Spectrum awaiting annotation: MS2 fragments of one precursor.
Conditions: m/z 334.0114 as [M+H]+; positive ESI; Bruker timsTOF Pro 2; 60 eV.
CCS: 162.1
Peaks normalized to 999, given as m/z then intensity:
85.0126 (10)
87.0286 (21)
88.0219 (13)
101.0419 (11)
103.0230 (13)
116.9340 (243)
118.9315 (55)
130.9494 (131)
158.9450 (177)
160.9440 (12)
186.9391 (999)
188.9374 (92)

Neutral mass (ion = [M+H]+): 334.0114 - 1.0073 = 333.0041 Da.
The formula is C12H16BrNO3S (+2.1 ppm, RDBE 5).
Key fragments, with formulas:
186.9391 C6H4BrO2+, loss of C6H13NOS
158.9450 C5H4BrO+, loss of C7H13NO2S
130.9494 C4H4Br+, loss of C8H13NO3S
116.9340 C3H2Br+, loss of C9H15NO3S
Annotation: Cc1oc(Br)cc1C(=O)N1CCS(=O)CC(C)C1, C12H16BrNO3S
